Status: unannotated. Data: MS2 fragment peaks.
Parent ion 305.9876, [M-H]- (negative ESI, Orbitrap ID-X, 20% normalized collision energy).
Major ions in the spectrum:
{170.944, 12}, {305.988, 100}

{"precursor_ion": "C12H9BrN3O2-", "formula": "C12H10BrN3O2", "rdbe": "9", "smiles": "CNc1oc(COc2ccc(Br)cc2)nc1C#N"}
